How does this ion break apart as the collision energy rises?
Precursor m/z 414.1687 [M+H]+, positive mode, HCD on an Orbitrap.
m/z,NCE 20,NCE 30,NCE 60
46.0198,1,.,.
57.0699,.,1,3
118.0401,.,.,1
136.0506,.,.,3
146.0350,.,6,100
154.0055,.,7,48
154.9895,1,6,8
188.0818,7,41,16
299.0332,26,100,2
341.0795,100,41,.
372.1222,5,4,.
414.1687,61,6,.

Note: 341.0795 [C17H14ClN4O2+] is the top peak at low CE, replaced by 146.0350 [C7H4N3O+] once the energy is high.
- Which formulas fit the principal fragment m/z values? 341.0795 C17H14ClN4O2+, 299.0332 C14H8ClN4O2+, 188.0818 C10H10N3O+, 154.0055 C7H5ClNO+, 146.0350 C7H4N3O+
- Based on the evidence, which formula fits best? C21H24ClN5O2
- Molecular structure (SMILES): c1cc(C(=O)NCC(C)C)c(Cl)cc1NC(=O)c1cnc2c(cnn2C(C)C)c1
